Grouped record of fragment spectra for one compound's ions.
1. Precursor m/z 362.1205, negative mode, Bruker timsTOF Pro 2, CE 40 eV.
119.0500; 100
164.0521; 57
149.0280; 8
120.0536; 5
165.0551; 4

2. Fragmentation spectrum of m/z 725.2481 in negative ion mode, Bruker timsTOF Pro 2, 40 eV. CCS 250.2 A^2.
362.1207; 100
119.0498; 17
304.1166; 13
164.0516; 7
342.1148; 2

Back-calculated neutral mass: 363.1278 from 362.1205 as [M-H]-, 363.1277 from 725.2481 as [2M-H]-.
- What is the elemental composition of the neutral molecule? C19H19F2NO4
- Top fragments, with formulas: from the [2M-H]- precursor, 362.1207 C19H18F2NO4-, 164.0516 C9H7FNO-, 119.0498 C8H7O-
- Enter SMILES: N(C(=O)C(C)c1c(F)cccc1F)C(C)c1ccc(OCC(=O)O)cc1
